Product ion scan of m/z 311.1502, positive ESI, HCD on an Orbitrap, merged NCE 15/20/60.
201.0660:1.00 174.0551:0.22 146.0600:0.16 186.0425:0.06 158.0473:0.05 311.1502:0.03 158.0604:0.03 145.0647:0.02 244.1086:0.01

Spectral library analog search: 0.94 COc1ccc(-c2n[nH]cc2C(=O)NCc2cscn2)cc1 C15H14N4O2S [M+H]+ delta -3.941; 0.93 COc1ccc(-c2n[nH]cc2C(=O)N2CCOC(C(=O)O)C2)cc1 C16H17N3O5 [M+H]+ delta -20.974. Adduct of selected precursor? [M+H]+. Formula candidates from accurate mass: C17H18N4O2 (-0.2 ppm), C14H22ClF3N2 (+1.8 ppm), C9H22N6O4S (+1.9 ppm), C11H24Cl2N6 (-3.3 ppm), C12H18F4N4O (+4.0 ppm); 18 CHNOPSFCl formulas within 5 ppm. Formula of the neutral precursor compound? C17H18N4O2. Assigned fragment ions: 201.0660 C11H9N2O2+; 186.0425 C10H6N2O2+; 158.0473 C9H6N2O+. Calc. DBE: 11. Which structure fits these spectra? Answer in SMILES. COc1ccc(-c2[nH]ncc2C(=O)NCCn2cccc2)cc1.
